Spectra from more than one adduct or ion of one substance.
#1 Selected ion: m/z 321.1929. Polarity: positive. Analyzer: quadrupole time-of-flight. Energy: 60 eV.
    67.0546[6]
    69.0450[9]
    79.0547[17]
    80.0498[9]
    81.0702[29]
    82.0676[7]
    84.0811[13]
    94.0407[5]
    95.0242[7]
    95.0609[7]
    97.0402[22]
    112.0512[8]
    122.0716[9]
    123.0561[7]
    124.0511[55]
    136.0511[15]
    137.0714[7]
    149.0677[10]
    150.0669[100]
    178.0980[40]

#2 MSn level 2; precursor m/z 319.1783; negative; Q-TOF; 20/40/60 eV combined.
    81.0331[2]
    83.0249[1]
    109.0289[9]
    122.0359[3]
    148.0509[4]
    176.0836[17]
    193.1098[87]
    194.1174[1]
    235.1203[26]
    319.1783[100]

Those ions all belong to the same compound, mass 320.1856 from 321.1929 as [M+H]+; 320.1856 from 319.1783 as [M-H]-.
Write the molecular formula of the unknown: C16H24N4O3
Interpreted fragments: from the [M-H]- precursor, 235.1203 C11H15N4O2-; 193.1098 C9H13N4O-; 176.0836 C9H10N3O-; 148.0509 C7H6N3O-; 109.0289 C6H5O2-
Candidate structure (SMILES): O=C(CC1(O)CCCC1)NC1CCCN(c2ncc[nH]c2=O)C1
